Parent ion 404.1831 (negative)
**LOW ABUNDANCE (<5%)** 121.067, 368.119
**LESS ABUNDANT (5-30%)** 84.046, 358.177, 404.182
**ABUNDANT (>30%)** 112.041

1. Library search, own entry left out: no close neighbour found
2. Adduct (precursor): [M+HCOO]-
3. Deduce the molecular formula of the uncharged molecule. C19H25N3O4
4. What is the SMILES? C1(N2CC(C(=O)NC)CC2=O)CN(C(=O)COc2ccc(C)cc2C)C1
5. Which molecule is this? 1-{1-[2-(2,4-dimethylphenoxy)acetyl]azetidin-3-yl}-N-methyl-5-oxopyrrolidine-3-carboxamide
6. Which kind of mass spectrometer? Bruker timsTOF Pro 2
7. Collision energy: stepped 20/40/60 eV
8. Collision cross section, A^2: 200.9
